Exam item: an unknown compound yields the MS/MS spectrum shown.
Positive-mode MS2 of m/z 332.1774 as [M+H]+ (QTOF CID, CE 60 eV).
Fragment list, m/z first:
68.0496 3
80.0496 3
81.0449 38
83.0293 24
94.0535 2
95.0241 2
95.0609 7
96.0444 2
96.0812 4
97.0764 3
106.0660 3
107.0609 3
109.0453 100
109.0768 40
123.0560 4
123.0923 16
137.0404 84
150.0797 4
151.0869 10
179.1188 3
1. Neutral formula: C18H22FN3O2
2. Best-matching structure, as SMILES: CCn1cc(C2OCCCC2NC(=O)c2cc(C)ccc2F)cn1
